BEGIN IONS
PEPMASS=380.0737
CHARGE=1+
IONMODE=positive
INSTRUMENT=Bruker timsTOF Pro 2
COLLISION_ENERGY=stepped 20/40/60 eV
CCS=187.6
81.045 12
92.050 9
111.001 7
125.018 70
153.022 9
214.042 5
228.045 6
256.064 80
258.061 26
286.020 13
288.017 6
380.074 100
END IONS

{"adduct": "[M+H]+", "formula": "C19H14ClN5S", "precursor_ion": "C19H15ClN5S+", "groups": "thioether, benzene ring, pyrimidine, aryl chloride", "smiles": "Clc1ccc(-c2nnc(SCc3ncccn3)n2-c2ccccc2)cc1"}
